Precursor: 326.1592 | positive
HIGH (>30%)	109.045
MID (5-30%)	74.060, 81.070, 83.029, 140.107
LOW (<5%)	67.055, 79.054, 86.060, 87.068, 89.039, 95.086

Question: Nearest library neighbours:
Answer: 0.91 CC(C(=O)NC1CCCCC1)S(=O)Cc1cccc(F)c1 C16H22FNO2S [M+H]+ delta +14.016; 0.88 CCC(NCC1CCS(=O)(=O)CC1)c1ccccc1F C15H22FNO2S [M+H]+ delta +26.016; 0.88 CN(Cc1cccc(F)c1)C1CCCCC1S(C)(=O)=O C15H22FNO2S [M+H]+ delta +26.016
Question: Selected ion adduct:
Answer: [M+H]+
Question: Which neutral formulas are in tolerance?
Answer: C10H24N5O5P (+1.3 ppm), C17H24FNO2S (+2.3 ppm), C12H19N7O4 (+6.4 ppm), C14H28FNO2S2 (-8.1 ppm); 30 CHNOPSFCl formulas within 10 ppm
Question: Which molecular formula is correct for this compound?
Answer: C17H24FNO2S
Question: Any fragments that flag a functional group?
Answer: 109.045 = fluorobenzyl
Question: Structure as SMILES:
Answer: N(CC1CCCCC1)C(=O)C(C)S(=O)Cc1ccccc1F
Question: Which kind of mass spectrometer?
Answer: Bruker timsTOF Pro 2
Question: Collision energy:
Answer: 60 eV
Question: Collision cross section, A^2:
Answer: 175.9
